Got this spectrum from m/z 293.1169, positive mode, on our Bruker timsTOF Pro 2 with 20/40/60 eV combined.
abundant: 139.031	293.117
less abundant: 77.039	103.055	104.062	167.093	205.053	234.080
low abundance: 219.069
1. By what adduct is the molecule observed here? [M+H]+
2. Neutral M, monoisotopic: 292.1091
3. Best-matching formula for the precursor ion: C14H18ClN4O+
4. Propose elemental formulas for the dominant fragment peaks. 234.080 C12H13ClN3+; 205.053 C11H10ClN2+; 167.093 C7H11N4O+; 139.031 C8H8Cl+; 104.062 C8H8+; 103.055 C8H7+; 77.039 C6H5+
5. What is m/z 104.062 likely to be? C8H8+
6. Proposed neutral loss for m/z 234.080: C2H5NO
7. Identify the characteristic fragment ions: 77.039 = phenyl
8. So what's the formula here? C14H17ClN4O
9. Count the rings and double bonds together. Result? 8
10. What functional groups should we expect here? amide, aniline nitrogen, benzene ring, pyrazole, aryl chloride
11. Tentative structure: CNC(=O)Cn1cc(NCc2ccc(Cl)cc2C)cn1
12. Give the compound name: 2-(4-{[(4-chloro-2-methylphenyl)methyl]amino}-1H-pyrazol-1-yl)-N-methylacetamide
